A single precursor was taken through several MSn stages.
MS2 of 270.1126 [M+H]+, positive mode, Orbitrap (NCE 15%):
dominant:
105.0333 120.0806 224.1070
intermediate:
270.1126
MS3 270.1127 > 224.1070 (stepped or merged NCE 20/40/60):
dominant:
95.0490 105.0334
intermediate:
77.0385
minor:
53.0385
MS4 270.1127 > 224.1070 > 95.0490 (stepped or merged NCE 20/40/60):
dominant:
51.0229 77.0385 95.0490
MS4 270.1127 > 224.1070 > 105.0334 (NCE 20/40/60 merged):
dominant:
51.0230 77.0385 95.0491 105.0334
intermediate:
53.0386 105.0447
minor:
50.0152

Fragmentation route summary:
C16H16NO3+ -(CH2O2)-> C15H14NO+ -(C8H9N)-> C7H5O+
1. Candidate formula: C16H15NO3
2. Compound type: Organic acids and derivatives / Carboxylic acids and derivatives
3. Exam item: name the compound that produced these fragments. N-Benzoyl-l-phenylalanine
4. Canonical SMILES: O=C(NC(Cc1ccccc1)C(=O)O)c1ccccc1
5. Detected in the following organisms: Penicillium brevicompactum
